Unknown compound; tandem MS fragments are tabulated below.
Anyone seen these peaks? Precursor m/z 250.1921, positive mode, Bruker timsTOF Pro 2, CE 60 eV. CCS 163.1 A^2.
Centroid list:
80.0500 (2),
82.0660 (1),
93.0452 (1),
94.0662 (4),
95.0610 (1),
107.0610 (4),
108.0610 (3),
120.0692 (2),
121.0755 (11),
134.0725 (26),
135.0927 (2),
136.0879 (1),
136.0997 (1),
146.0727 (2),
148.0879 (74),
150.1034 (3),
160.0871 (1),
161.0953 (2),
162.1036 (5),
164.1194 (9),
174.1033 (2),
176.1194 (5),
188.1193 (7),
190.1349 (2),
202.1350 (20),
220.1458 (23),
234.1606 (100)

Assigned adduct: [M+H]+. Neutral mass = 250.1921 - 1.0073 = 249.1848 Da.
Accurate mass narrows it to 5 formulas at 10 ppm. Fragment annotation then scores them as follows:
C11H24FN3O2 -1.7 ppm, 0%
C14H23N3O +2.9 ppm, 85%
C7H20FN9 +9.0 ppm, 76%
No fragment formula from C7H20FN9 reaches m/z 220.1458, yet C14H23N3O explains it as C12H18N3O+.
Formula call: C14H23N3O | +2.9 ppm | RDBE 5
Product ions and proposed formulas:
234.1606 C13H20N3O+, loss of CH4
220.1458 C12H18N3O+, loss of C2H6
202.1350 C12H16N3+, loss of C2H8O
148.0879 C8H10N3+, loss of C6H14O
134.0725 C7H8N3+, loss of C7H16O
Fragment-to-structure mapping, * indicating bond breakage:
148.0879 *N(*)c1cc(C(C)(C)C)ncn1
With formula C14H23N3O, the structure that explains the spectrum is COC1CCN(c2cc(C(C)(C)C)ncn2)CC1.
